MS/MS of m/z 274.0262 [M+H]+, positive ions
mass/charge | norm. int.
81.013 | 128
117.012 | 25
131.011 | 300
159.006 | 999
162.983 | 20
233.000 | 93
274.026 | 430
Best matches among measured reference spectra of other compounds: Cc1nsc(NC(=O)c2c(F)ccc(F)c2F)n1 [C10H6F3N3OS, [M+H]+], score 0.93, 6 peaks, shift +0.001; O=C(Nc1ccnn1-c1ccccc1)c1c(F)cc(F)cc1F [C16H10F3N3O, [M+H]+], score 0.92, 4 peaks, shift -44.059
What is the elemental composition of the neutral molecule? C10H6F3N3OS
Assigned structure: n1sc(NC(=O)c2c(F)cc(F)cc2F)nc1C
Instrument: Bruker timsTOF Pro 2
Collision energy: stepped 20/40/60 eV
Collision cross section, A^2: 149.5
